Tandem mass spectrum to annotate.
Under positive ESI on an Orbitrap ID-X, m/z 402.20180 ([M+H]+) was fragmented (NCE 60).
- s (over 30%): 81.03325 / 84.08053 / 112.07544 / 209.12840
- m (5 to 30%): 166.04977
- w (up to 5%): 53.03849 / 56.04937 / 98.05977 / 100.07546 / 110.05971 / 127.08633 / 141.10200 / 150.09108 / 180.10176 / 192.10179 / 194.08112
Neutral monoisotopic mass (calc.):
401.1951
Proposed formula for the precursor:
C21H28N3O5+
Give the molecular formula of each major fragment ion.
209.12840 C11H17N2O2+; 166.04977 C8H8NO3+; 112.07544 C6H10NO+; 84.08053 C5H10N+; 81.03325 C5H5O+
Q: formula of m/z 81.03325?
C5H5O+
Which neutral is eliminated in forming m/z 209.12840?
C10H11NO3
Which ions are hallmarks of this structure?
84.08053 = tetrahydropyridinium (piperidine type)
Molecular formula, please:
C21H27N3O5
In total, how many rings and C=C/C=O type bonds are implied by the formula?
10
Which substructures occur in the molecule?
ester, amide, piperidine, furan
What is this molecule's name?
ETHYL 5-(3-{[(FURAN-2-YL)METHYL]CARBAMOYL}PIPERIDINE-1-CARBONYL)-2,4-DIMETHYL-1H-PYRROLE-3-CARBOXYLATE
Proposed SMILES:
CCOC(=O)c1c(C)[nH]c(C(=O)N2CCCC(C(=O)NCc3ccco3)C2)c1C
